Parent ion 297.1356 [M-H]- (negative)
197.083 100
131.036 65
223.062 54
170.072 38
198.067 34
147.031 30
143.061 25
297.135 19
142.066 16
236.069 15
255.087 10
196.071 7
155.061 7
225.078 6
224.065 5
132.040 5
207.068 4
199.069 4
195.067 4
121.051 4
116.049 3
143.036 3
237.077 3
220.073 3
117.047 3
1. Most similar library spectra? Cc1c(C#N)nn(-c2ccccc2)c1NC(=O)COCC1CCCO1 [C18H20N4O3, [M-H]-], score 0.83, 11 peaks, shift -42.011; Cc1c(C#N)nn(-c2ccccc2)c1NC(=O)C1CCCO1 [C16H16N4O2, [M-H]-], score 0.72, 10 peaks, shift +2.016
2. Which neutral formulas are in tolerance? C16H18N4O2 (-0.3 ppm), C11H19ClN8 (+2.5 ppm), C11H21F3N4S (-3.4 ppm), C10H24Cl2N6 (-3.6 ppm), C9H15FN10O (+4.8 ppm); 29 CHNOPSFCl formulas within 10 ppm
3. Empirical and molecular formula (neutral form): C16H18N4O2
4. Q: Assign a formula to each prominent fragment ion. 223.062 C12H7N4O-; 198.067 C11H8N3O-; 197.083 C11H9N4-; 170.072 C10H8N3-; 131.036 C6H3N4-
5. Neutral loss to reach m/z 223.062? C4H10O
6. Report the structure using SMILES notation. Cc1c(C#N)nn(-c2ccccc2)c1NC(=O)COC(C)C
7. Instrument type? Bruker timsTOF Pro 2
8. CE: 40 eV
9. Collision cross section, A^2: 181.8
